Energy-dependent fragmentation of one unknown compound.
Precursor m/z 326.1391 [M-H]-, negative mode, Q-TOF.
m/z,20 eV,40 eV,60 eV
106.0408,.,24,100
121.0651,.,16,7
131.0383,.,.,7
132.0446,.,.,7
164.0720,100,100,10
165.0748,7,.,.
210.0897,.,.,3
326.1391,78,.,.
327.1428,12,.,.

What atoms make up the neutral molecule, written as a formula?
C19H21NO4
Proposed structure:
COc1cccc(C(=O)NC(CC(=O)O)c2cccc(C)c2)c1C
